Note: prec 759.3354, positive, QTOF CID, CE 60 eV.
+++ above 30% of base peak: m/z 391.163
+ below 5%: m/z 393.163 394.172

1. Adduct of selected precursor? [2M+Na]+
2. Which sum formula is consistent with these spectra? C21H24N2O4
